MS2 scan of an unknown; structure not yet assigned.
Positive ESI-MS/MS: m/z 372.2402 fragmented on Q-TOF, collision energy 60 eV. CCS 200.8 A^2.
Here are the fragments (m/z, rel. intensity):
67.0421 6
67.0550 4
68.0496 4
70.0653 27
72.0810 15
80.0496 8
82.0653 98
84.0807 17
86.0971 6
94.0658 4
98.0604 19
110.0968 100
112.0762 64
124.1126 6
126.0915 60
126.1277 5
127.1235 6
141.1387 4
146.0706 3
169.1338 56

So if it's [M+H]+, the molecule itself is 372.2402 - 1.0073 = 371.2329 Da.
Considering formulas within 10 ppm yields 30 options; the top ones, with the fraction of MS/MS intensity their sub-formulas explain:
C17H30FN5O3 -0.9 ppm, 99%
C20H29N5O2 +2.2 ppm, 100%
C18H34N3O3P -2.3 ppm, 99%
C19H34ClN3O2 -2.8 ppm, 99%
We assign C20H29N5O2, which fits the MS/MS peaks best (+2.2 ppm; RDBE = 9).
The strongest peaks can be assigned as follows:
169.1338 C9H17N2O+, loss of C11H13N3O
126.0915 C7H12NO+, loss of C13H18N4O
112.0762 C6H10NO+, loss of C14H20N4O
110.0968 C7H12N+, loss of C13H18N4O2
98.0604 C5H8NO+, loss of C15H22N4O
84.0807 C5H10N+, loss of C15H20N4O2; tetrahydropyridinium (piperidine type)
82.0653 C5H8N+, loss of C15H22N4O2
72.0810 C4H10N+, loss of C16H20N4O2
70.0653 C4H8N+, loss of C16H22N4O2
The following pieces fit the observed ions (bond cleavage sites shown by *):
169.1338 *C(=O)NC1CCN(C(C)C)CC1
82.0653 *C1CCN(*)CC1
Everything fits COc1ccc(C)c(-c2cn(CC(=O)NC3CCN(C(C)C)CC3)nn2)c1, a C20H29N5O2 molecule.
